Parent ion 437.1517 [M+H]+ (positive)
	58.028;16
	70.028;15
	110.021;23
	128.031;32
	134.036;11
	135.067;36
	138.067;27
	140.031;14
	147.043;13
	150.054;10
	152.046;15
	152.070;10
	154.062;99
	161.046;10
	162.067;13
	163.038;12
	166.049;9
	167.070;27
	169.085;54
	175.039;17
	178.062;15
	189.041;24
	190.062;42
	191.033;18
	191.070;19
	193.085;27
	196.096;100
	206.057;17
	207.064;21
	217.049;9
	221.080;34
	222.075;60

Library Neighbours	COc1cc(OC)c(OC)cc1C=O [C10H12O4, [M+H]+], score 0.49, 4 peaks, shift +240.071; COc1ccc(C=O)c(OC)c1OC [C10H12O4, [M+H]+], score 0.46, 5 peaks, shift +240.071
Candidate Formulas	C15H30ClFN2O7S (-0.5 ppm), C19H25ClN6O2S (-0.9 ppm), C16H25F5N2O4S (-2.5 ppm), C18H23F3N2O7 (-3.0 ppm), C17H30ClN4O3PS (-4.7 ppm); 122 CHNOPSFCl formulas within 5 ppm
Formula	C18H23F3N2O7
Smiles	CCOC(=O)C1C(c2cc(OC)c(OC)c(OC)c2)NC(=O)N(C)C1(O)C(F)(F)F
Name	ethyl 6-hydroxy-1-methyl-2-oxo-6-(trifluoromethyl)-4-(3,4,5-trimethoxyphenyl)hexahydro-5-pyrimidinecarboxylate
Instrument	Orbitrap ID-X
Collision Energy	NCE 60
